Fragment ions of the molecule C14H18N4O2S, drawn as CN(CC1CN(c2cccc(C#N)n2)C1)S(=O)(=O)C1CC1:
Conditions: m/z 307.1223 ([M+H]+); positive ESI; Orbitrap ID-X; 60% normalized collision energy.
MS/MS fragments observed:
mz,RA,assignment
132.0554,999,C7H6N3+
158.0712,629,C9H8N3+
144.0555,395,C8H6N3+
121.0394,144,
41.0384,72,C3H5+
105.0444,70,C6H5N2+
143.0602,59,C9H7N2+
44.0493,55,C2H6N+
70.0648,47,C4H8N+
170.0714,44,C10H8N3+
148.0426,37,C5H10NO2S+
